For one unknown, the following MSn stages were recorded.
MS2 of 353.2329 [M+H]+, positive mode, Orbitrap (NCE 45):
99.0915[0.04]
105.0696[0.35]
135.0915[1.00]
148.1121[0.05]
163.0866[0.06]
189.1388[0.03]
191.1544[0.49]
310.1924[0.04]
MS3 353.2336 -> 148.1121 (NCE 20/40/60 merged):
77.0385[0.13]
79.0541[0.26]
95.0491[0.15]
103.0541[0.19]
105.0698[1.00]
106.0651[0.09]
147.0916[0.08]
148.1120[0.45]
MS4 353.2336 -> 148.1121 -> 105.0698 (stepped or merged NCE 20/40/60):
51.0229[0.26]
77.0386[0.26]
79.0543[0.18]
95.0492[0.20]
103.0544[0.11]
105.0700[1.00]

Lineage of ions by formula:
C21H29N4O+ -(C11H15N3O)-> C10H14N+ -(C2H5N)-> C8H9+
Q: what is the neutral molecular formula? C21H28N4O
Putative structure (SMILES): O=C(Cc1cnn2c1CCCC2)N1CCN(CCc2ccccc2)CC1
